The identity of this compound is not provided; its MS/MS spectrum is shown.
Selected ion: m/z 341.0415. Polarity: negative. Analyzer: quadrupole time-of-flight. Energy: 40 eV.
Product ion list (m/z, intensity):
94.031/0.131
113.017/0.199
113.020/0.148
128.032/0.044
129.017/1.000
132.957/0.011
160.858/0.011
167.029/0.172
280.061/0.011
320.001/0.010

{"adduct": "[M-H]-", "formula": "C14H12F2N2O4S", "smiles": "C(=O)(O)c1csc(CNC(=O)C(C)Oc2ccc(F)c(F)c2)n1", "name": "2-{[2-(3,4-difluorophenoxy)propanamido]methyl}-1,3-thiazole-4-carboxylic acid"}
